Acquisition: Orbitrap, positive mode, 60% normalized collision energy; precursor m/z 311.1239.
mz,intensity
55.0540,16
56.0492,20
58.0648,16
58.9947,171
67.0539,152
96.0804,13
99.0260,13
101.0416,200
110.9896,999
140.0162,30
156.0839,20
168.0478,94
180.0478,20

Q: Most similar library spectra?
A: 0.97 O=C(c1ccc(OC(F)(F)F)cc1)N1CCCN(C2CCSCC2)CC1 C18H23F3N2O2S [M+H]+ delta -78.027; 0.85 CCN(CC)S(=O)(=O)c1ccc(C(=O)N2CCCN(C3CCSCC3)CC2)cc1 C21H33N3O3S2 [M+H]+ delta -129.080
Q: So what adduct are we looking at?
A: [M+H]+
Q: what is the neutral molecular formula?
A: C15H22N2OS2
Q: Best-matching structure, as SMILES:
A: O=C(c1cccs1)N1CCCN(C2CCSCC2)CC1
